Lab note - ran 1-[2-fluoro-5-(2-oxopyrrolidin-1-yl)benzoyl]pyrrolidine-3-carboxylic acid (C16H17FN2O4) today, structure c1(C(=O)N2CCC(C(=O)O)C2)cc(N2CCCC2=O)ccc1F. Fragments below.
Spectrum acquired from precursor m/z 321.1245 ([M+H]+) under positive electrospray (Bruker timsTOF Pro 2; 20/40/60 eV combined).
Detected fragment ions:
206.0621 [1.00](C11H9FNO2+) 321.1258 [0.31](C16H18FN2O4+) 178.0674 [0.23](C10H9FNO+) 150.0359 [0.13](C8H5FNO+) 303.1159 [0.07](C16H16FN2O3+) 122.0405 [0.04](C7H5FN+) 135.0497 [0.03](C8H6FN+) 130.0658 [0.03] 123.0506 [0.03] 109.0456 [0.03](C7H6F+) 150.0716 [0.02](C9H9FN+)
